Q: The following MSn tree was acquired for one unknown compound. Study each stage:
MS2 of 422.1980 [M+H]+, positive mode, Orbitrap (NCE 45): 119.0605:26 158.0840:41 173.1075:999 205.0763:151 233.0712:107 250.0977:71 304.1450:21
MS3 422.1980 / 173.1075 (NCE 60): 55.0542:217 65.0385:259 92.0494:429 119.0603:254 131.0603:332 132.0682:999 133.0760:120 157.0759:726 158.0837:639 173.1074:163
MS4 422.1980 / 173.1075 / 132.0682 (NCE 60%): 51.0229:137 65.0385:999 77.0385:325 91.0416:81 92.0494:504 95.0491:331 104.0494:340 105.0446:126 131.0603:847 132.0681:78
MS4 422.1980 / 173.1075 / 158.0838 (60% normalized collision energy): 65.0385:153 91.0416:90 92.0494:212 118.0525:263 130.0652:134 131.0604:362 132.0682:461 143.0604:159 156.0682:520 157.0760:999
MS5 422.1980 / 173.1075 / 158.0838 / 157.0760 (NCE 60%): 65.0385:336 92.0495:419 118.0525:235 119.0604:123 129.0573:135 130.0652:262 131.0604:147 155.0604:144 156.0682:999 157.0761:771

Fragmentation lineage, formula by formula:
C26H24N5O+, minus C15H11N3O gives C11H13N2+, minus C3H5 gives C8H8N2+
C26H24N5O+, minus C15H11N3O gives C11H13N2+, minus CH3 gives C10H10N2+, minus H gives C10H9N2+
Q: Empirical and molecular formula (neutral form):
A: C26H23N5O
Q: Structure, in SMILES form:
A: c1ccc2nc(C(NC(=O)c3cc(-c4cccnc4)nc4ccccc34)C(C)C)[nH]c2c1
